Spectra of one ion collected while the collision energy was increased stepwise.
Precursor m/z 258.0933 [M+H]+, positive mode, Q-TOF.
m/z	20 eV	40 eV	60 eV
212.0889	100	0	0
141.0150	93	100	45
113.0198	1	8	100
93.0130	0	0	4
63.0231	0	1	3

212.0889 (C11H12F2NO+) dominates at low energy and 113.0198 (C6H3F2+) at high energy.
{"fragments": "212.0889 C11H12F2NO+, 141.0150 C7H3F2O+, 113.0198 C6H3F2+", "formula": "C12H13F2NO3", "smiles": "CC(C)C(NC(=O)c1c(F)cccc1F)C(=O)O"}
